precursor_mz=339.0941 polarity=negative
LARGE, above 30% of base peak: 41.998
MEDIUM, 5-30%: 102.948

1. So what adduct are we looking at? [M+Cl]-
2. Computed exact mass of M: 304.1245
3. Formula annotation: C16H20N2O2S
4. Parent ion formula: C16H20ClN2O2S-
5. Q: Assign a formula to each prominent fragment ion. 41.998 CNO-
6. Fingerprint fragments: 41.998 = cyanate
7. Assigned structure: CC(O)(CCc1ccccc1)CNC(=O)Nc1cccs1
8. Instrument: Orbitrap ID-X
9. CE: NCE 60%
